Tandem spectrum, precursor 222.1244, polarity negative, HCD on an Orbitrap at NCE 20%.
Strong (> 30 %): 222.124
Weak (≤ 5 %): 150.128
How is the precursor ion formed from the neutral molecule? [M-H]-
Enter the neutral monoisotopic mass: 223.1321
What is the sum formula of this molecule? C11H17N3O2
Substance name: 1-(2-methylpropyl)-4,5,6,7-tetrahydro-1H-1,2,3-benzotriazole-6-carboxylic acid
Can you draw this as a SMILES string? n1nc2c(n1CC(C)C)CC(C(=O)O)CC2
